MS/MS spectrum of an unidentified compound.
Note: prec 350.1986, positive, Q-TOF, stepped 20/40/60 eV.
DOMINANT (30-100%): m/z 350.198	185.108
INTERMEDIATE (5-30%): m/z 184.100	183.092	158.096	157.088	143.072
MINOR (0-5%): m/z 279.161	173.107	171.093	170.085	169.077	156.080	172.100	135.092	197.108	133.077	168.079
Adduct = [M+H]+
Formula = C20H23N5O
Smiles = Cc1nc2ccccc2c(N2CC(C(N)=O)C(c3cnn(C)c3)C2)c1C
